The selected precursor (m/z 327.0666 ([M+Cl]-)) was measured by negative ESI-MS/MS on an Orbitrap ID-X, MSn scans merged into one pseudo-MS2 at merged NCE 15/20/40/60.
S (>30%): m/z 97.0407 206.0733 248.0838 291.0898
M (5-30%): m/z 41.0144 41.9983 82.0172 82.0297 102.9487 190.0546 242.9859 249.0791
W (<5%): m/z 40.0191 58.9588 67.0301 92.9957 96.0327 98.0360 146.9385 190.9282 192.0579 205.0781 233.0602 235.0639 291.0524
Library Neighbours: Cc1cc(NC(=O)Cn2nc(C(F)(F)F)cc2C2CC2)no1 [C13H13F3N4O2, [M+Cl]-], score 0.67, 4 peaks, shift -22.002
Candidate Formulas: C13H13FN4O3 (+0.1 ppm), C11H15F3N4S (+0.8 ppm), C10H14F2N4O4 (-3.8 ppm), C16H12N4O2 (+4.0 ppm), C8H17ClN8S (-4.6 ppm); 21 CHNOPSFCl formulas within 5 ppm
Formula: C13H13FN4O3
Precursor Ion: C13H13ClFN4O3-
Fragments: 291.0898 C13H12FN4O3-; 249.0791 C11H10FN4O2-; 248.0838 C12H11FN3O2-; 206.0733 C10H9FN3O-; 97.0407 C4H5N2O-; 82.0297 C4H4NO-; 41.9983 CNO-; 41.0144 CHN2-
Diagnostic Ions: 41.9983 = cyanate
Smiles: Cc1cc(NC(=O)CNc2ccc(F)c(C(N)=O)c2)no1
